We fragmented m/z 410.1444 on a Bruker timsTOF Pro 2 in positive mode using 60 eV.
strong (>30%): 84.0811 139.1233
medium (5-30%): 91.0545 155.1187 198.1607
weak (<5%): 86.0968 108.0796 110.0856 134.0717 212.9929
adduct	[M+H]+
formula	C19H28BrN3O2
smiles	CN1CCCC(N2CCN(C(C)(CO)c3ccc(Br)cc3)CC2)C1=O
